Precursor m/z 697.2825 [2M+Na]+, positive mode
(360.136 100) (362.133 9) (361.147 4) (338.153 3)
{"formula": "C16H23N3O3S", "instrument": "Bruker timsTOF Pro 2", "collision_energy": "20 eV", "ccs": "246.3"}
